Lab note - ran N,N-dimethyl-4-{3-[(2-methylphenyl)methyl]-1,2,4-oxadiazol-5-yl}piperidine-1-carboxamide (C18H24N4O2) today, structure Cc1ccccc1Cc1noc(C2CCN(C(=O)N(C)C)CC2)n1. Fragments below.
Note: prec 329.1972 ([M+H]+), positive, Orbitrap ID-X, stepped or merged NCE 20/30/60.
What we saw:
strong (>30%): 72.044 [C3H6NO+] 105.070 [C8H9+] 112.076 [C6H10NO+] 173.071 [C10H9N2O+] 284.139 [C16H18N3O2+]
medium (5-30%): 56.049 [C3H6N+] 67.054 [C5H7+] 84.081 [C5H10N+] 110.060 [C6H8NO+] 130.065 131.073 132.068 [C8H8N2+] 145.076 [C9H9N2+] 146.060 147.092 [C9H11N2+] 158.047 [C9H6N2O+] 329.197 [C18H25N4O2+]
weak (<5%): 79.054 [C6H7+] 103.054 [C8H7+] 148.076
